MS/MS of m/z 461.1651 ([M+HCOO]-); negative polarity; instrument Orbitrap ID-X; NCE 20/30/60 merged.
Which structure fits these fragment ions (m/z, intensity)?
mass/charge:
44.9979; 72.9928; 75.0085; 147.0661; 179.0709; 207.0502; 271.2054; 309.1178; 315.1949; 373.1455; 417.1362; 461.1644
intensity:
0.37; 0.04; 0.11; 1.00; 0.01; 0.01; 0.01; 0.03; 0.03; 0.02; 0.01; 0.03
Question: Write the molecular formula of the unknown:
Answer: C19H28O10
Question: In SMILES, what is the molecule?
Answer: OC1C(Oc2ccc(COC(=O)C(O)C(C)(O)CC)cc2)OC(CO)C(O)C1O
